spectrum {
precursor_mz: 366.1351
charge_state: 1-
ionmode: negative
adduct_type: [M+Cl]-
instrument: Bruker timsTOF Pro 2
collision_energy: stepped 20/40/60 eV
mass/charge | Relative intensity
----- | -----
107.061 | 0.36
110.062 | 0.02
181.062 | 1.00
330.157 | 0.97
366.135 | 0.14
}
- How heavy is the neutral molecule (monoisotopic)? 331.1644
- What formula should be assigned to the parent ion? C16H21ClN5O3-
- Which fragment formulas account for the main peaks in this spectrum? 330.157 C16H20N5O3-, 181.062 C8H9N2O3-, 107.061 C6H7N2-
- What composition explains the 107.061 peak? C6H7N2-
- Detected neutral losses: ClH (hydrogen chloride) to 330.157
- Anyone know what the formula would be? C16H21N5O3
- What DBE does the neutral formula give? 9
- Groups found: urea, pyridine
- Structure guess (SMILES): Cc1ccc(NC(=O)NC(c2nc(C)no2)C2CCOCC2)cn1
